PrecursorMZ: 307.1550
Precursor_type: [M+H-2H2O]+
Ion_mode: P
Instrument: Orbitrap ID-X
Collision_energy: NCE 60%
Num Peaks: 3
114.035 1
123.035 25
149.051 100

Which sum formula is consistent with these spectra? C18H22N4O3
SMILES: n1c(C)cc(=O)n(CC(=O)N(C)c2ccccc2)c1N1CCOCC1
What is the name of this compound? N-METHYL-2-[4-METHYL-2-(MORPHOLIN-4-YL)-6-OXO-1,6-DIHYDROPYRIMIDIN-1-YL]-N-PHENYLACETAMIDE
